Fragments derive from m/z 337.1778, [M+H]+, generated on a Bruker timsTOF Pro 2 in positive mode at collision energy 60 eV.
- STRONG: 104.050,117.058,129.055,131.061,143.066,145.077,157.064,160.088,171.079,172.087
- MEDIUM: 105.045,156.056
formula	C18H20N6O
smiles	c1cnccc1-c1nn(C)cc1CNc1cc(C(=O)N(C)C)ccn1
